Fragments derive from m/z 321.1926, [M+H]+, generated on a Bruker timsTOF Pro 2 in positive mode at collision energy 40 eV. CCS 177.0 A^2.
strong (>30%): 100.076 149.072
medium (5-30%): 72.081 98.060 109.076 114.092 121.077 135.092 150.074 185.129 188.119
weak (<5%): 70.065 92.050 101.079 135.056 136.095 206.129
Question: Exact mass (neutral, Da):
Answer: 320.1848
Question: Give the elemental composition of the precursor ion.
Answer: C16H25N4O3+
Question: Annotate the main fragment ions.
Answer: 149.072 C8H9N2O+, 135.092 C8H11N2+, 100.076 C5H10NO+
Question: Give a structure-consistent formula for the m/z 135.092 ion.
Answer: C8H11N2+
Question: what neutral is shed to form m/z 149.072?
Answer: C8H16N2O2
Question: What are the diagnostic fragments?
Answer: 100.076 = methylene-morpholinium
Question: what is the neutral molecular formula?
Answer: C16H24N4O3
Question: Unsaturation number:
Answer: 7
Question: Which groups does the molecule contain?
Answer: amide, tertiary amine, pyridine, morpholine
Question: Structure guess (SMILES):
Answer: Cc1cccc(NC(=O)CN(C)C(C)C(=O)N2CCOCC2)n1
